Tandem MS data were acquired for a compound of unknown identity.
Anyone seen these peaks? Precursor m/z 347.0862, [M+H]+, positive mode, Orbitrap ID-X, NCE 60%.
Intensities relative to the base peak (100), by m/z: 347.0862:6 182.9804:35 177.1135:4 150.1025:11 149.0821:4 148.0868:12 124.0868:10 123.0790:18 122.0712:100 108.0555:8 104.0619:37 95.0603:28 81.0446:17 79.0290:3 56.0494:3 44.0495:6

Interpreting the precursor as [M+H]+ gives M = 347.0862 - 1.0073, i.e. 346.0789 Da.
The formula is C16H19BrN4 (-1.1 ppm, RDBE 9).
Fragment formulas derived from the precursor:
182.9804 C8H8Br+, loss of C8H12N4
148.0868 C8H10N3+, loss of C8H10BrN
123.0790 C6H9N3+, loss of C10H11BrN
122.0712 C6H8N3+, loss of C10H12BrN
104.0619 C8H8+, loss of C8H12BrN4
95.0603 C5H7N2+, loss of C11H13BrN2
81.0446 C4H5N2+, loss of C12H15BrN2
Explained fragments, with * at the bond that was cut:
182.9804 *CCc1ccc(Br)cc1
148.0868 *CCN(CC*)c1ccncn1
104.0619 *CCc1ccc(*)cc1
95.0603 *CN1CCN(*)CC1
We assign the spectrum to 4-{4-[2-(4-bromophenyl)ethyl]piperazin-1-yl}pyrimidine, formula C16H19BrN4, SMILES Brc1ccc(CCN2CCN(c3ccncn3)CC2)cc1.
